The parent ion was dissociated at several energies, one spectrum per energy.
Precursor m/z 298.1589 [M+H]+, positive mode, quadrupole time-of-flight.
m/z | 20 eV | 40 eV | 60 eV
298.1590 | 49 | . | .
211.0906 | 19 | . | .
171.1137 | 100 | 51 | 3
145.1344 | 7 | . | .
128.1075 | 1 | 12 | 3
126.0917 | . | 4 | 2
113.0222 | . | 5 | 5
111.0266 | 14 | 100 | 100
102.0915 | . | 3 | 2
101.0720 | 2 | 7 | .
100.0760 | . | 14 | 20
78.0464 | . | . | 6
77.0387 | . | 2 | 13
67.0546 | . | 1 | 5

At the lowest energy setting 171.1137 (C8H15N2O2+) is the base peak; at the highest, 111.0266 (C6H7S+) is.
Question: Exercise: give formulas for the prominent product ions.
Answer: 211.0906 C10H15N2OS+, 171.1137 C8H15N2O2+, 128.1075 C7H14NO+, 111.0266 C6H7S+, 100.0760 C5H10NO+
Question: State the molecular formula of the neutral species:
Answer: C14H23N3O2S
Question: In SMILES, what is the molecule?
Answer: O=C(NCCCN1CCOCC1)NCc1sccc1C
